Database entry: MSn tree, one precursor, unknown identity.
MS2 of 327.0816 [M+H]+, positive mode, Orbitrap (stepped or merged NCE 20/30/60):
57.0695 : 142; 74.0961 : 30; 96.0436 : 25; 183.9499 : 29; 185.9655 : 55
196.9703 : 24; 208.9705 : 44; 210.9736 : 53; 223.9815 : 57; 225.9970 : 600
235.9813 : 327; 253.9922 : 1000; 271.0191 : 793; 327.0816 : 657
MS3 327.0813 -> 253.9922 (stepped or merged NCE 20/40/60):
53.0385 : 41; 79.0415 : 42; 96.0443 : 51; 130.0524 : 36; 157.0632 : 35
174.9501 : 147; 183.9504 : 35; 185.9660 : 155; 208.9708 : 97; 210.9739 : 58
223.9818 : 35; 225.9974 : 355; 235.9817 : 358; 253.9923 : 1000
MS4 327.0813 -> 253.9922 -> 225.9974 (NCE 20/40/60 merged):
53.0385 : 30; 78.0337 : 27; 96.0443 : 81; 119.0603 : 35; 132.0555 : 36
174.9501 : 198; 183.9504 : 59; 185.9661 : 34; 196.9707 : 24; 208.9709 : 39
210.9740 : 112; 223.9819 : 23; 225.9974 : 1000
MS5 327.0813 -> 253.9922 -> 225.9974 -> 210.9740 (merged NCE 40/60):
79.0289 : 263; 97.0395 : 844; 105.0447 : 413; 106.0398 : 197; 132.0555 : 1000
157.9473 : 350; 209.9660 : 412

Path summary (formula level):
C13H20BrN4O+ -(C4H11N)-> C9H9BrN3O+ -(CO)-> C8H9BrN3+ -(CH3)-> C7H6BrN3+
Neutral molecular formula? C13H19BrN4O
Enter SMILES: CC(C)(C)NC(=O)C1CCN(c2ncc(Br)cn2)C1
